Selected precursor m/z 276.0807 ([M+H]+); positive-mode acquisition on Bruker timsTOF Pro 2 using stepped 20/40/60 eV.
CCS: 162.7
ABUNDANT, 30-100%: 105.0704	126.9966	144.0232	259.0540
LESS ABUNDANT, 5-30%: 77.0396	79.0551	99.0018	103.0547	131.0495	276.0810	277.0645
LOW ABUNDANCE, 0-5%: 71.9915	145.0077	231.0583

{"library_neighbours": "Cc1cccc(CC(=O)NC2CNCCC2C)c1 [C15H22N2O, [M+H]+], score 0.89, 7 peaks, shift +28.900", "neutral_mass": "275.0728", "formula": "C13H13N3O2S", "diagnostic_ions": "77.0396 = phenyl", "smiles": "Cc1ccccc1CC(=O)Nc1nc(C(N)=O)cs1"}
